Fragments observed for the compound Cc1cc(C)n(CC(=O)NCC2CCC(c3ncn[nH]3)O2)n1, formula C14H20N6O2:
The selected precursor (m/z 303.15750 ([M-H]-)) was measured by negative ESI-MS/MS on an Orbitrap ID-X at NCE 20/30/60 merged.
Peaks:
SMALL (≤ 5 %): 41.01408, 41.99821 [CNO-], 82.04064 [C3H4N3-], 96.02015 [C3H2N3O-], 149.08331 [C7H9N4-]. MEDIUM (5–30 %): 68.02505 [C2H2N3-], 194.09350 [C9H12N3O2-]. LARGE (> 30 %): 108.05648 [C5H6N3-], 167.09373 [C7H11N4O-], 303.15721 [C14H19N6O2-].
